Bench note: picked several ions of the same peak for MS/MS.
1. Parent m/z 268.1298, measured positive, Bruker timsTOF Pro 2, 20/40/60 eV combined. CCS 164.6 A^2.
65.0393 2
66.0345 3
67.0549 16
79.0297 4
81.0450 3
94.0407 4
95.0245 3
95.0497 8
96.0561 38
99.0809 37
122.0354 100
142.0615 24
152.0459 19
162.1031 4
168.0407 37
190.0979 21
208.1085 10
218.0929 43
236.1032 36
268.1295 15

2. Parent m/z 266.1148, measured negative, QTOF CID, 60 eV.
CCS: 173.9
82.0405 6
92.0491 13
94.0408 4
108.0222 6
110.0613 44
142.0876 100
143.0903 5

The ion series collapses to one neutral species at 267.1225 from 268.1298 as [M+H]+; 267.1221 from 266.1148 as [M-H]-.
formula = C12H17N3O4
fragments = from the [M-H]- precursor, 142.0876 C7H12NO2-, 110.0613 C6H8NO-, 108.0222 C4H2N3O-, 92.0491 C6H6N-, 82.0405 C3H4N3-
smiles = COC(C(=O)Nc1ccn(CC(=O)O)n1)C1CCC1
